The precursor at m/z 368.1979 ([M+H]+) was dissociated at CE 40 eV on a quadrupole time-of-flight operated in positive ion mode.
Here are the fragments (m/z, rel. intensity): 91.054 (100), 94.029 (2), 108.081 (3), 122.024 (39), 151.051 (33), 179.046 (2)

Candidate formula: C21H25N3O3. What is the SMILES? c1(CNC(=O)CNC(=O)c2ccnc(OC3CCCCC3)c2)ccccc1. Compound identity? N-benzyl-2-{[2-(cyclohexyloxy)pyridin-4-yl]formamido}acetamide.
